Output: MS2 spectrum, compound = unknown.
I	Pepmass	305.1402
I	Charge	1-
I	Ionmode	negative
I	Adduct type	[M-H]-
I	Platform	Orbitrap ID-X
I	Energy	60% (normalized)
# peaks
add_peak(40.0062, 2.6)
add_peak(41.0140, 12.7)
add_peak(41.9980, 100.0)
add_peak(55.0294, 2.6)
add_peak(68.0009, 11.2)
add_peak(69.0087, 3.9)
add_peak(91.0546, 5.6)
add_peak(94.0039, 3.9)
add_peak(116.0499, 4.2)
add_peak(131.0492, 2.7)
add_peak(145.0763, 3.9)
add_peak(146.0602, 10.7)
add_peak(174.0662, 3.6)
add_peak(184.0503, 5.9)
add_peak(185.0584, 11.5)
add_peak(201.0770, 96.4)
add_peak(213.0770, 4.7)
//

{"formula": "C18H18N4O", "smiles": "O=c1nc(NCCc2ccccc2)[nH]nc1Cc1ccccc1", "name": "6-benzyl-3-(phenethylamino)-1,2,4-triazin-5(4H)-one"}
